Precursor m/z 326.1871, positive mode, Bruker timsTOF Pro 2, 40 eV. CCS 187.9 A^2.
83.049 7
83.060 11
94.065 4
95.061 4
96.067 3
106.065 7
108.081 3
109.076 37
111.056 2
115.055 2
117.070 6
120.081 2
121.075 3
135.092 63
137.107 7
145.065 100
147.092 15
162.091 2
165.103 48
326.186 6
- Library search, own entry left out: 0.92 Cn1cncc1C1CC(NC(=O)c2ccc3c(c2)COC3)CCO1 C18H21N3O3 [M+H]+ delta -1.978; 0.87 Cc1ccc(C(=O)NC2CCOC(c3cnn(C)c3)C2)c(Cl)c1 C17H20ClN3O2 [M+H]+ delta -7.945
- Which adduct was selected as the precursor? [M+H]+
- Molecular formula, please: C19H23N3O2
- Which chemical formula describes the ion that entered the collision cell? C19H24N3O2+
- Identify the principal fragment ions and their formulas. 165.103 C9H13N2O+; 147.092 C9H11N2+; 145.065 C10H9O+; 135.092 C8H11N2+; 109.076 C6H9N2+
- Note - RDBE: 10
- Which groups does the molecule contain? amide; benzene ring; imidazole
- Give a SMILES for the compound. Cn1cncc1C1CC(NC(=O)c2ccc3c(c2)CCC3)CCO1
